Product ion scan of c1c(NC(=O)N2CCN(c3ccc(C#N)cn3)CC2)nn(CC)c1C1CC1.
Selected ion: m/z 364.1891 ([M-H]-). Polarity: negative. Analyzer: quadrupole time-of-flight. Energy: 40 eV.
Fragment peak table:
118.0414 = 42% <C6H4N3->, 122.0722 = 5% <C6H8N3->, 131.0492 = 15%, 132.0567 = 7% <C7H6N3->, 144.0570 = 2% <C8H6N3->, 158.0729 = 3% <C9H8N3->, 187.0996 = 100% <C10H11N4->
Collision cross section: 201.6
